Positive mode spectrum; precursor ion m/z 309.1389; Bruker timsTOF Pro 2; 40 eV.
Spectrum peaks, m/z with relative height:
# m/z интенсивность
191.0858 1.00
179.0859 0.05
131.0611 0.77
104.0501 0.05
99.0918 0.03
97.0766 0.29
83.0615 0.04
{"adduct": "[M+H]+", "formula": "C14H20N4O2S", "smiles": "n1c(CN2CCN(S(=O)(=O)CC)CC2)[nH]c2ccccc12"}
